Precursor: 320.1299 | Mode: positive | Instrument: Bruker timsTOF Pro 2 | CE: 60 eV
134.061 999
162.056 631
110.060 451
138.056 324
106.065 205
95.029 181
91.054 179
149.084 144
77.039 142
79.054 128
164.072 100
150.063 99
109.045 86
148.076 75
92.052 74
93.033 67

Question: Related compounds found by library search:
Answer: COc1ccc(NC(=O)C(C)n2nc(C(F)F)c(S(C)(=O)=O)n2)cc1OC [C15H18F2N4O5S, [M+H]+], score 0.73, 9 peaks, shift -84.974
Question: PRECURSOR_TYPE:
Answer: [M+H]+
Question: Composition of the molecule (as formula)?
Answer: C17H18FNO4
Question: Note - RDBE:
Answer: 9
Question: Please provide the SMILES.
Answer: COc1ccc(NC(=O)C(C)Oc2ccc(F)cc2)cc1OC
